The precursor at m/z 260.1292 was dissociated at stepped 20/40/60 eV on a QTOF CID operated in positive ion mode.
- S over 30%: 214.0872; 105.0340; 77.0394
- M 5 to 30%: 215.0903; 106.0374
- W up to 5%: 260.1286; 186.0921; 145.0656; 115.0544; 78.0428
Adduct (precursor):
[M+H]+
What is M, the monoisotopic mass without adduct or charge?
259.1208
Base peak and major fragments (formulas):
214.0872 C13H12NO2+; 186.0921 C12H12NO+; 145.0656 C10H9O+; 105.0340 C7H5O+; 77.0394 C6H5+
Assignment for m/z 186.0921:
C12H12NO+
Elemental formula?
C15H17NO3
RDBE:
8
Identify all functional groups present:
ester; amide; benzene ring; pyrrolidine
Connectivity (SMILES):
CCOC(=O)C12CC(CN1C(=O)c1ccccc1)C2
